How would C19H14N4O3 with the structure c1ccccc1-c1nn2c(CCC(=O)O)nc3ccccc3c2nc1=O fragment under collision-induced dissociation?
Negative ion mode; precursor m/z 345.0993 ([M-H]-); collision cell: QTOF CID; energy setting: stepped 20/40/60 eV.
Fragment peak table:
{"ms2": {"117.034": 4, "117.045": 2, "155.061": 4, "198.067": 100, "244.088": 3, "248.083": 4, "258.104": 2, "271.075": 3, "272.082": [13, "C17H10N3O-"], "273.092": 13, "301.109": [84, "C18H13N4O-"], "345.099": [6, "C19H13N4O3-"]}}
Collision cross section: 181.2
